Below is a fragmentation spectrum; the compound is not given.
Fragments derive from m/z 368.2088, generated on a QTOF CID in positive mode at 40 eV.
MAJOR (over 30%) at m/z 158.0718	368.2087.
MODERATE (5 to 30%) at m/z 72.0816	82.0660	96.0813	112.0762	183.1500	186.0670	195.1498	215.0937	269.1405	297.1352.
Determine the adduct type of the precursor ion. [M+H]+. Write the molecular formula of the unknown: C20H25N5O2. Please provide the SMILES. O=C(Cn1nccc1-c1ccncc1)N1CCC(C(=O)N2CCCC2)CC1.
